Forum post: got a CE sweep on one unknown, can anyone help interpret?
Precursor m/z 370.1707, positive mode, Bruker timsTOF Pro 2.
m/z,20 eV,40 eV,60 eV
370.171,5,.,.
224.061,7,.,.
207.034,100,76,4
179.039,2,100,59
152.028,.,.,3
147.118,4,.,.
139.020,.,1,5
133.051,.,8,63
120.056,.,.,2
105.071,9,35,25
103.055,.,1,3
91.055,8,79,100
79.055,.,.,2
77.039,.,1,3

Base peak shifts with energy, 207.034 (C8H7N4OS+) first, then 91.055 (C7H7+) at the top of the ramp.
By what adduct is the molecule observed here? [M+H]+. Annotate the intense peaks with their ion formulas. 207.034 C8H7N4OS+; 179.039 C7H7N4S+; 133.051 C6H5N4+; 105.071 C8H9+; 91.055 C7H7+. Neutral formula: C19H23N5OS. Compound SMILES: CC(C)CC(NC(=O)CSc1ncnc2c1cnn2C)c1ccccc1.
